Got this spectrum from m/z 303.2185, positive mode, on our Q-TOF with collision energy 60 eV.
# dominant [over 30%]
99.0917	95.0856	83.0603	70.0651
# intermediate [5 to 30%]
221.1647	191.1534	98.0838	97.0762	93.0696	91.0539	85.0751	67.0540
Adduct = [M+H]+
Formula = C17H26N4O
Smiles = CN1CCN(C(=O)CC2=CCCCC2)CC1c1nccn1C
